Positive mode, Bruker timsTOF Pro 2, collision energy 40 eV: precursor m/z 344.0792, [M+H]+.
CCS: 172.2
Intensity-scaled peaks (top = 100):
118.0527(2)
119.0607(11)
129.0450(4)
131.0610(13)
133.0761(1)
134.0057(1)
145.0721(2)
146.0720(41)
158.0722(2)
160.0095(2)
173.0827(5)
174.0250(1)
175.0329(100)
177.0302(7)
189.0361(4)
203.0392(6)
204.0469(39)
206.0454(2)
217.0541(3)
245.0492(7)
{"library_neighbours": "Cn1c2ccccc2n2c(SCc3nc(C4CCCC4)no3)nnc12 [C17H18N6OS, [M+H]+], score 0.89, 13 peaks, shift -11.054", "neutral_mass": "343.0715", "formula": "C13H12F3N5OS", "smiles": "Cn1c2ccccc2n2c(SCC(=O)NCC(F)(F)F)nnc12"}
